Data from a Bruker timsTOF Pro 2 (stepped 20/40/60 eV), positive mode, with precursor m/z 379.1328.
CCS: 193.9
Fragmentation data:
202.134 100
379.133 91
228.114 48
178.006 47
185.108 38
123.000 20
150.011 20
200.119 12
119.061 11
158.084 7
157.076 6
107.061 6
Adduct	[M+H]+
Formula	C21H19ClN4O
Smiles	O=C(c1cc2cc(Cl)ccc2[nH]1)N1CCC(c2nc3ccccc3[nH]2)CC1
